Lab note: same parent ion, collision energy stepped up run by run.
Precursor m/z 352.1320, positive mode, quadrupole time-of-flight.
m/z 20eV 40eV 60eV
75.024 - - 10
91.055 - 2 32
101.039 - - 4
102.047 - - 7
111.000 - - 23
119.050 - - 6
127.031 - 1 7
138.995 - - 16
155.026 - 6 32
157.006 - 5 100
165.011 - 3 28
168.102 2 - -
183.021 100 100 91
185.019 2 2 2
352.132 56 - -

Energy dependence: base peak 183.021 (C9H8ClO2+) at low CE -> 157.006 (C7H6ClO2+) at high CE.
Which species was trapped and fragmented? [M+H]+. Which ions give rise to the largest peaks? 183.021 C9H8ClO2+; 165.011 C9H6ClO+; 157.006 C7H6ClO2+; 155.026 C8H8ClO+; 138.995 C7H4ClO+; 111.000 C6H4Cl+; 91.055 C7H7+; 75.024 C6H3+. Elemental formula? C18H22ClNO4. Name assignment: 1-[(8-chloro-2,3-dihydro-1,4-benzodioxin-6-yl)methyl]-octahydro-1H-indole-2-carboxylic acid. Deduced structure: O=C(O)C1CC2CCCCC2N1Cc1cc(Cl)c2c(c1)OCCO2.
